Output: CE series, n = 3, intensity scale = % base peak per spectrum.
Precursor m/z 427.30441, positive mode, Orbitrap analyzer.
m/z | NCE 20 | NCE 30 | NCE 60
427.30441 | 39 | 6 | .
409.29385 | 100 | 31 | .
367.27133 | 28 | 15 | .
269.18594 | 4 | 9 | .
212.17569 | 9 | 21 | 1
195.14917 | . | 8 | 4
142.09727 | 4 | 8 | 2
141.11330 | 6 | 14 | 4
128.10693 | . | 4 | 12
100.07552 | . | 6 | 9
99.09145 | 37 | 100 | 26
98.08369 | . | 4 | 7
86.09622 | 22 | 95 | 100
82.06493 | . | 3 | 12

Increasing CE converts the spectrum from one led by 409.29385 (C20H37N6O3+) to one led by 86.09622 (C5H12N+).
1. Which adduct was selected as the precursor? [M+H]+
2. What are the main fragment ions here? 409.29385 C20H37N6O3+; 367.27133 C19H35N4O3+; 212.17569 C11H22N3O+; 141.11330 C6H13N4+; 128.10693 C7H14NO+; 99.09145 C5H11N2+; 86.09622 C5H12N+; 82.06493 C5H8N+
3. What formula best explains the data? C20H38N6O4
4. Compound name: Leupeptin
5. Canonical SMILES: CC(=O)NC(CC(C)C)C(=O)NC(CC(C)C)C(=O)NC(C=O)CCCN=C(N)N
